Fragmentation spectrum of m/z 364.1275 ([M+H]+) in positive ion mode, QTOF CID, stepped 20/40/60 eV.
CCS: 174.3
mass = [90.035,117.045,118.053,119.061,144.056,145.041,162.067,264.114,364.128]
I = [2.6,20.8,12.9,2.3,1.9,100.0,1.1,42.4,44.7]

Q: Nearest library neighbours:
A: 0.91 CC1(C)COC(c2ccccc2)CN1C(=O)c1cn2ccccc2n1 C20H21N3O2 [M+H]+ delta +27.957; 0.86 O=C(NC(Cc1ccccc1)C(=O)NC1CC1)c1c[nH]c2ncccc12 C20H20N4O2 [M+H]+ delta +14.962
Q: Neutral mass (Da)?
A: 363.1195
Q: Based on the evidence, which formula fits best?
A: C18H16F3N3O2
Q: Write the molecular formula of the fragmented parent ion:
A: C18H17F3N3O2+
Q: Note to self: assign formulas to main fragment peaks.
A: 118.053 C7H6N2+
Q: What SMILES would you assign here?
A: O=C(NCc1ccc(COCC(F)(F)F)cc1)c1ccc2[nH]cnc2c1
